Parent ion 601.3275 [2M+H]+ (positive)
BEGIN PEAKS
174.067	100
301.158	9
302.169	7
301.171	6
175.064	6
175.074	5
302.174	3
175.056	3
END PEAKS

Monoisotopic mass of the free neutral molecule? 300.1586. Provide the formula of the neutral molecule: C16H20N4O2. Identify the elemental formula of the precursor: C32H41N8O4+. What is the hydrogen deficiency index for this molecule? 9. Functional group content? urea; pyridine; morpholine; imidazole. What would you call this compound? 3-cyclopropyl-N-({imidazo[1,2-a]pyridin-7-yl}methyl)morpholine-4-carboxamide. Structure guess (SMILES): O=C(NCc1ccn2ccnc2c1)N1CCOCC1C1CC1. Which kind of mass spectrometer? Bruker timsTOF Pro 2. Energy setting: 60 eV.
